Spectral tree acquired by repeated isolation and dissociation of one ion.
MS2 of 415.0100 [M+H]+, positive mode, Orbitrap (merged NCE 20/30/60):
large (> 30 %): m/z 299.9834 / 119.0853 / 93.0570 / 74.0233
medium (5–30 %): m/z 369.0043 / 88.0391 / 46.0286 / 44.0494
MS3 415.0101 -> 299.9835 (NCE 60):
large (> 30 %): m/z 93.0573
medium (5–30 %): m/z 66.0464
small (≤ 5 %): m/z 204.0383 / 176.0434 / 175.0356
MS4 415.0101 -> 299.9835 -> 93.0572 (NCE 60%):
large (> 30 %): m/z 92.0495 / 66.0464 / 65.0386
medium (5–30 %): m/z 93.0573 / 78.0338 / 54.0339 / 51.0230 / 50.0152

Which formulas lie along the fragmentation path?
C16H14BrF2N2O4+ -(C4H5NO3)-> C12H9BrF2NO+ -(C6H2BrF2O)-> C6H7N+
- Anyone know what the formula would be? C16H13BrF2N2O4
- Resolved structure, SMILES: NC(CC(=O)Nc1ccc(Oc2cc(F)c(F)cc2Br)cc1)C(=O)O
